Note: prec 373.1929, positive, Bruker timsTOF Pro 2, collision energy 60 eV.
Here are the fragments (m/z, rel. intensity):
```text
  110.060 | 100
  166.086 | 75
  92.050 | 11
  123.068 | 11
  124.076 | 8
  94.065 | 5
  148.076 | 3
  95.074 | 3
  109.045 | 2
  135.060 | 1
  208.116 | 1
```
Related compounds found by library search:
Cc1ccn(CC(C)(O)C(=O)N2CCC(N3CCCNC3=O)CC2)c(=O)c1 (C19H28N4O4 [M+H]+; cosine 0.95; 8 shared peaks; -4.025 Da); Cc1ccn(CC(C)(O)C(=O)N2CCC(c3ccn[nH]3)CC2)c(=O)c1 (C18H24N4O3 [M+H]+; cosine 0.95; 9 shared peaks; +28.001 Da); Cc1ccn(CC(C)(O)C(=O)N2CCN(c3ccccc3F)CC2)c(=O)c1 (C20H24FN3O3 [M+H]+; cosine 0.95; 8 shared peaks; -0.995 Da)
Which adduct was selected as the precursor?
[M+H]+
Neutral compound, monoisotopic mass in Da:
372.1849
Possible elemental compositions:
C12H28N4O9 (0.0 ppm), C21H25FN2O3 (+1.9 ppm), C15H27F3N2O5 (-4.3 ppm), C15H26FN6O2P (+4.7 ppm), C19H22F2N6 (-4.8 ppm); 71 CHNOPSFCl formulas within 10 ppm
Molecular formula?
C21H25FN2O3
Assign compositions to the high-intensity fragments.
166.086 C9H12NO2+; 124.076 C7H10NO+; 123.068 C7H9NO+; 110.060 C6H8NO+; 92.050 C6H6N+
What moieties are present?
amide; alcohol; benzene ring; pyridine; piperidine; aryl fluoride
Structure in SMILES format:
C(n1ccc(C)cc1=O)C(C)(O)C(=O)N1CCC(c2ccccc2F)CC1
